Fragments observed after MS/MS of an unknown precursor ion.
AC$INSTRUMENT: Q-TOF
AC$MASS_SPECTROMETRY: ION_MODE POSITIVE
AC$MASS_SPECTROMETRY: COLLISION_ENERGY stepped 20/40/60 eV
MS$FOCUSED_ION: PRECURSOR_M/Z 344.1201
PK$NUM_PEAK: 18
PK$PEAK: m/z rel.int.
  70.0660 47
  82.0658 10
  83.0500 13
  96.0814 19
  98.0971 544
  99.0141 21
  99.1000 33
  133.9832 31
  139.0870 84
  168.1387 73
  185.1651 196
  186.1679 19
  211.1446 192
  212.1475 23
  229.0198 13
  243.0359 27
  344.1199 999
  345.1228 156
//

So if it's [M+H]+, the molecule itself is 344.1201 - 1.0073 = 343.1128 Da.
10 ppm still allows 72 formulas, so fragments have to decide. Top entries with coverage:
C15H22ClN3O2S +2.0 ppm, 86%
C13H21N5O2S2 -2.5 ppm, 85%
C14H22N3O3PS +2.5 ppm, 86%
C12H20ClF2N3O4 +5.2 ppm, 86%
Both C15H22ClN3O2S and C14H22N3O3PS annotate the same product ions, yet the formula is C15H22ClN3O2S (+2.0 ppm, RDBE 6).
Identify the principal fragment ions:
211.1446 C11H19N2O2+, loss of C4H4ClNS
185.1651 C10H21N2O+, loss of C5H2ClNOS
168.1387 C10H18NO+, loss of C5H5ClN2OS
139.0870 C7H11N2O+, loss of C8H12ClNOS
133.9832 C4H5ClNS+, loss of C11H18N2O2
98.0971 C6H12N+, loss of C9H11ClN2O2S
70.0660 C4H8N+, loss of C11H15ClN2O2S
Putative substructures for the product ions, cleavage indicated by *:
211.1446 *C(=O)NC1CCN(CC2CCOC2)CC1
185.1651 *NC1CCN(CC2CCOC2)CC1
168.1387 *C1CCN(CC2CCOC2)CC1
139.0870 *CN1CCC(NC(*)=O)CC1
Spectrum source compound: O=C(Nc1ccsc1Cl)NC1CCN(CC2CCOC2)CC1, C15H22ClN3O2S.
